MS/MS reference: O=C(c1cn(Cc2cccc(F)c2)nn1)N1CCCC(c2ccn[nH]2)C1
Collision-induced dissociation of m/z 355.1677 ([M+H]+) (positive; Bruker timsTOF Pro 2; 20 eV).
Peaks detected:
low (<5%): m/z 309.1514 282.1401 174.1030 204.1138
mid (5-30%): m/z 190.1214 176.0821 202.0979 152.1187 189.1137 310.1356 133.0765 109.0452 176.0510 190.0990
high (>30%): m/z 218.1165 355.1679 327.1620 150.1028 299.1670 178.0665
CCS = 187.6
